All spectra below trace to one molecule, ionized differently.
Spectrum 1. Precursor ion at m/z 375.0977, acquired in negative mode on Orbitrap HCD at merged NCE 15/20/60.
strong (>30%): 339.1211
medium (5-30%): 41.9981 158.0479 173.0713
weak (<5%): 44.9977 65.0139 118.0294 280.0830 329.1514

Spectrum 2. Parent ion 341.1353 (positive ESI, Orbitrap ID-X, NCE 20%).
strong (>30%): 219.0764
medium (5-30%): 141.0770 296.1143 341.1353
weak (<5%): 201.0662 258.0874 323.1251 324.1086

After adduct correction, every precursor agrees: 340.1283 from 375.0977 as [M+Cl]-, 340.1280 from 341.1353 as [M+H]+.
Based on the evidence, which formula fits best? C16H16N6O3. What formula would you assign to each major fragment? from the [M+Cl]- precursor, 339.1211 C16H15N6O3-; 173.0713 C10H9N2O-; 158.0479 C7H4N5-; 41.9981 CNO-. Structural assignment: COc1cccc(-c2cc(C(=O)Nc3cnn(CC(N)=O)c3)[nH]n2)c1.
